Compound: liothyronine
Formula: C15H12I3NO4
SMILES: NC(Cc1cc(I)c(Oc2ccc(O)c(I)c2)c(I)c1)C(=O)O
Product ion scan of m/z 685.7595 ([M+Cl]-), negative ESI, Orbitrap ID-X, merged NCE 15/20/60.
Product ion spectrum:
72.009; 25 [C2H2NO2-] / 126.905; 1000 [I-] / 632.753; 24 [C15H8I3O4-] / 649.781; 197 [C15H11I3NO4-]
